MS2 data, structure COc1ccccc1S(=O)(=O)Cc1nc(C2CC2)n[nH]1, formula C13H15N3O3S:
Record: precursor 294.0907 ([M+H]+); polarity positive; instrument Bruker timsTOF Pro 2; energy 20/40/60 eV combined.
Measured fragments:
# faint (<5%)
94.065 95.050 [C6H7O+] 121.065
# moderate (5-30%)
68.050 97.011 [C5H5S+] 125.006 [C6H5OS+] 230.132
# intense (>30%)
122.071 [C6H8N3+] 123.080 155.018 [C7H7O2S+] 294.090
